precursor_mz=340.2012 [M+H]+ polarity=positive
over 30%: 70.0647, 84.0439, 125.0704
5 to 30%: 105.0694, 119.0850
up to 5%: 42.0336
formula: C20H25N3O2
precursor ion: C20H26N3O2+
fragments: 125.0704 C6H9N2O+; 84.0439 C4H6NO+; 70.0647 C4H8N+
smiles: Cc1cccc(CCC(=O)N2CCC(Oc3cc(C)nc(C)n3)C2)c1
instrument: Orbitrap ID-X
collision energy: NCE 60%
